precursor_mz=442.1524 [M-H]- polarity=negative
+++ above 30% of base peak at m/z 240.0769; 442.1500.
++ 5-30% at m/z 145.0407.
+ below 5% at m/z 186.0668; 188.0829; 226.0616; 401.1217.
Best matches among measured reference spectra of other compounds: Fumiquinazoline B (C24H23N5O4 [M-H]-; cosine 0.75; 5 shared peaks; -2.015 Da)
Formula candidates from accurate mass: C14H25ClF3N9S (+0.6 ppm), C24H21N5O4 (+0.7 ppm), C17H31Cl2N3O6 (+1.5 ppm), C13H29ClF3N5O4S (+3.6 ppm), C25H22FN5S (+3.8 ppm); 98 CHNOPSFCl formulas within 5 ppm
Which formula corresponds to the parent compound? C24H21N5O4
Top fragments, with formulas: 240.0769 C13H10N3O2-, 226.0616 C12H8N3O2-, 145.0407 C8H5N2O-
Anyone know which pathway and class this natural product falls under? Alkaloids / Anthranilic acid alkaloids
Proposed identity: BRD-K35234321-001-01-9
Compound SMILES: CC1C(=O)N2c3ccccc3C3(O)CC4C(=O)NC(C)(c5nc6ccccc6c(=O)n54)N1C23
Anyone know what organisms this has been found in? Aspergillus fumigatus
MS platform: Orbitrap ID-X
Which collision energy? NCE 20
